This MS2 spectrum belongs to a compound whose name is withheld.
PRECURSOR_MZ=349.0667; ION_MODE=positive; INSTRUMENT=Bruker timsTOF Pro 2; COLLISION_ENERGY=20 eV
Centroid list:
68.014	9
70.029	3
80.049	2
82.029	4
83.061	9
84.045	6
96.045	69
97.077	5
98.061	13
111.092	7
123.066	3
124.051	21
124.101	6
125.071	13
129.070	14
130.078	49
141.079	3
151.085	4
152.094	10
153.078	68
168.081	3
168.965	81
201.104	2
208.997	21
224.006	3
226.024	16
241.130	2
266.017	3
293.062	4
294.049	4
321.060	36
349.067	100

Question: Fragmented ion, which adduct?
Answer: [M+H]+
Question: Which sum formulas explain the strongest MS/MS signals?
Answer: 226.024 C10H13BrN+, 208.997 C10H10Br+, 168.965 C7H6Br+, 153.078 C6H9N4O+, 130.078 C10H10+, 129.070 C10H9+, 124.051 C5H6N3O+, 96.045 C5H6NO+
Question: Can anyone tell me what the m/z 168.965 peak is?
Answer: C7H6Br+
Question: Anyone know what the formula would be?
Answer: C15H17BrN4O
Question: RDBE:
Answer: 9
Question: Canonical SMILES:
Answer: CCn1cc(C(=O)N2CC(Cc3ccccc3Br)C2)nn1
